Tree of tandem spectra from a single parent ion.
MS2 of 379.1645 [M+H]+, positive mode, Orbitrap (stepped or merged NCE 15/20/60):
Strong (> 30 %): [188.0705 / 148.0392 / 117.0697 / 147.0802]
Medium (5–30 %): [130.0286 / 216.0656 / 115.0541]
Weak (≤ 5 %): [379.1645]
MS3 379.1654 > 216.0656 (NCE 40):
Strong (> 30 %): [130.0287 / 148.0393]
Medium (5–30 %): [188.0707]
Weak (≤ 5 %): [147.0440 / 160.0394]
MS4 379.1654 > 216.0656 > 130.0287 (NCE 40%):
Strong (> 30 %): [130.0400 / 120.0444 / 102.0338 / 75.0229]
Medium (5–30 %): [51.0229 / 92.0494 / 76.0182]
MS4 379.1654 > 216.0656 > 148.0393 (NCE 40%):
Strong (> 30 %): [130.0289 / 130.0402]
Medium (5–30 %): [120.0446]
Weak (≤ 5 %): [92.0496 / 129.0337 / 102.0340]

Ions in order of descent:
C22H23N2O4+ -(C10H13NO)-> C12H10NO3+ -(C4H6O2)-> C8H4NO+
C22H23N2O4+ -(C10H13NO)-> C12H10NO3+ -(C4H4O)-> C8H6NO2+
- Formula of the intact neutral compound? C22H22N2O4
- Canonical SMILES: CC(C)(C(=O)NCc1cccc2c1CCOC2)N1C(=O)c2ccccc2C1=O
